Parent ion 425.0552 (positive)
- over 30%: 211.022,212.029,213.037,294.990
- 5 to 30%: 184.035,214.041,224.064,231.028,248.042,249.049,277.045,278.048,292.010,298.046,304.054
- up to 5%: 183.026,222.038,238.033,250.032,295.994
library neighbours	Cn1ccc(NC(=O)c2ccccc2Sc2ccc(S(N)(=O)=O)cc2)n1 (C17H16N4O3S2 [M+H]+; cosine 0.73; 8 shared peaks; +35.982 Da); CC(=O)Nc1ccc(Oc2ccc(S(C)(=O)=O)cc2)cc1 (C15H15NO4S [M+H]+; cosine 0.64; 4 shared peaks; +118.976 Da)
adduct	[M+H]+
neutral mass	424.0475
formula	C17H14F2N4O3S2
fragments	304.054 C17H10N3OS+; 292.010 C13H10NO3S2+; 213.037 C13H9OS+
smiles	NS(=O)(=O)c1ccc(Sc2ccccc2C(=O)Nc2cnn(C(F)F)c2)cc1
instrument	Bruker timsTOF Pro 2
collision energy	40 eV
ccs	190.9
